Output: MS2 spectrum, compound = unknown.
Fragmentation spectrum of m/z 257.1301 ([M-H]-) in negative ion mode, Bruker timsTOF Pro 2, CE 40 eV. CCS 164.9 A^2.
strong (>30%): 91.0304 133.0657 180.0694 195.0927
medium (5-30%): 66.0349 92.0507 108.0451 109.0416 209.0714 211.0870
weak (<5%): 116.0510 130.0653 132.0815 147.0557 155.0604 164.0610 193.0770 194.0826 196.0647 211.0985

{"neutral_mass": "258.1368", "precursor_ion": "C15H17N2O2-", "fragments": "195.0927 C13H11N2-, 180.0694 C12H8N2-, 133.0657 C9H9O-, 91.0304 C5H3N2-, 66.0349 C4H4N-", "formula": "C15H18N2O2", "rdbe": "8", "groups": "amide, methoxy, benzene ring", "smiles": "COCC(C)(NC(=O)c1ccc[nH]1)c1ccccc1"}
